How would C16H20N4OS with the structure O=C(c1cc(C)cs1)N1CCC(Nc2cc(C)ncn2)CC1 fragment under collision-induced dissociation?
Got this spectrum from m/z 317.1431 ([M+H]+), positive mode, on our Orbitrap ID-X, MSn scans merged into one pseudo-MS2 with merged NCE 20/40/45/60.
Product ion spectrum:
42.034 ... 8
44.979 ... 19
53.039 ... 46
97.011 ... 14
110.071 ... 27
122.071 ... 6
125.005 ... 100
317.143 ... 61
